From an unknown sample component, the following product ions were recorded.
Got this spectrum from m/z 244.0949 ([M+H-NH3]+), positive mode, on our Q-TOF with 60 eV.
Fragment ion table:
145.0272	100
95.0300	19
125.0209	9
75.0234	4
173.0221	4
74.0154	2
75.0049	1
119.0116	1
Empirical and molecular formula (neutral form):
C12H15F3N2O
What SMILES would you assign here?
CC(CN)CNC(=O)c1ccc(C(F)(F)F)cc1
